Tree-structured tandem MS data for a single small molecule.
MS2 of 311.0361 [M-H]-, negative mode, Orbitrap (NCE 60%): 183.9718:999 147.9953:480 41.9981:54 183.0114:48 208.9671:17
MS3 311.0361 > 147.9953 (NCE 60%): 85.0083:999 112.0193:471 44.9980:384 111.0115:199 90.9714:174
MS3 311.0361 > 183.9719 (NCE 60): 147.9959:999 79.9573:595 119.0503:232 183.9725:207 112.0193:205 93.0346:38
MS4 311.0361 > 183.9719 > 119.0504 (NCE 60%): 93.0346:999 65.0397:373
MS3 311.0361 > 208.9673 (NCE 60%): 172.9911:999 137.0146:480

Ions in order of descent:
C14H13Cl2N2O2- -(C6H10ClNO2)-> C8H3ClN-
C14H13Cl2N2O2- -(C6H9NO2)-> C8H4Cl2N-
C14H13Cl2N2O2- -(C5H10O2)-> C9H3Cl2N2-
What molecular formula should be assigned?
C14H14Cl2N2O2
2D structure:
CC1(NC(=O)c2cc3c(Cl)c(Cl)ccc3[nH]2)CCOC1
